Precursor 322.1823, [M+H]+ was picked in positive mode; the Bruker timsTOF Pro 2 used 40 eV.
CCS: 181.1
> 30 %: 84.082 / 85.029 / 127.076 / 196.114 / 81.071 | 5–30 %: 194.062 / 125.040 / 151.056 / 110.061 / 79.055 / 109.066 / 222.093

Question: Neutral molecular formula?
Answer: C18H24FNO3
Question: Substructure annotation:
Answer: amide; benzene ring; piperidine; aryl fluoride
Question: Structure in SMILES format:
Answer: O=C(CCC1CCCO1)N1CCC(Oc2ccc(F)cc2)CC1
